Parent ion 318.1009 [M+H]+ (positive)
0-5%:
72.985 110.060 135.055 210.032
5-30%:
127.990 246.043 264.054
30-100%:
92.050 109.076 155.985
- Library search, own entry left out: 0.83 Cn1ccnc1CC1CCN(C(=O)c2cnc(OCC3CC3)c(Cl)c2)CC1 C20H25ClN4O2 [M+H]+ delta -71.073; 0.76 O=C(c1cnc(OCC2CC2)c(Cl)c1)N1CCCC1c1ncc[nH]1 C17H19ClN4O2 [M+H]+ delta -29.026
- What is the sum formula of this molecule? C16H16ClN3O2
- Give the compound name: 5-chloro-6-(cyclopropylmethoxy)-N-(4-methylpyridin-2-yl)pyridine-3-carboxamide
- SMILES: Cc1ccnc(NC(=O)c2cnc(OCC3CC3)c(Cl)c2)c1
- Which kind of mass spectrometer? Bruker timsTOF Pro 2
- Which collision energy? 40 eV
- Collision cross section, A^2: 181.1
